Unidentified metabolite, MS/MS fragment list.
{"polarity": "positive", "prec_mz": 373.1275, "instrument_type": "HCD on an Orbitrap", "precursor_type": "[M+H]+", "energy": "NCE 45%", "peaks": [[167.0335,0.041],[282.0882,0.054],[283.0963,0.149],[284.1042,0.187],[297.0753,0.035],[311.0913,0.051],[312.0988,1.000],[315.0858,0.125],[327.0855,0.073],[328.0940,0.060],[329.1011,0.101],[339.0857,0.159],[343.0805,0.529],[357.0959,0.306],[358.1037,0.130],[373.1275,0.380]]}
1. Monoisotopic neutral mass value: 372.1209
2. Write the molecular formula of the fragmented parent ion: C20H21O7+
3. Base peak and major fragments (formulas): 357.0959 C19H17O7+, 343.0805 C18H15O7+, 312.0988 C18H16O5+
4. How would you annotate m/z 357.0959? C19H17O7+
5. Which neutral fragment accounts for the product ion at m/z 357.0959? CH4
6. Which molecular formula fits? C20H20O7
7. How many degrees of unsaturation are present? 11
8. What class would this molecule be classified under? Flavonoids
9. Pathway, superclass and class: Shikimates and Phenylpropanoids; Flavonoids
10. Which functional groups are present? methoxy, benzene ring
11. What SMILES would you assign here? c1(OC)cc(-c2cc(=O)c3c(OC)cc(OC)cc3o2)cc(OC)c1OC
12. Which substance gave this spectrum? 5,7,3',4',5'-Pentamethoxyflavone
